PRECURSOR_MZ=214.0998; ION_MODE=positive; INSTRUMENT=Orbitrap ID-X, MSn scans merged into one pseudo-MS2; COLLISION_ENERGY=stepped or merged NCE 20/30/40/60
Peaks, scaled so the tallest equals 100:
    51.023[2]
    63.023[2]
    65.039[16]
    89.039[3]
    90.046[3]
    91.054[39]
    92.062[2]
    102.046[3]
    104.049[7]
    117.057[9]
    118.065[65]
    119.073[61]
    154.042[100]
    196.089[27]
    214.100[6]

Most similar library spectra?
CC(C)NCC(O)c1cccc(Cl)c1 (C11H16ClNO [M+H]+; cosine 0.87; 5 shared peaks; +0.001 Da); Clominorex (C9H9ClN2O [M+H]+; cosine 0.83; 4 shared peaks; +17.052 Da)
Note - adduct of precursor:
[M+H]+
What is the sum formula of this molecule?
C11H16ClNO
Looking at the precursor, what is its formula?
C11H17ClNO+
Which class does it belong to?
Halobenzenes
Which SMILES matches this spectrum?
Clc1ccccc1C(O)CNC(C)C
Structure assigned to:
Clorprenaline
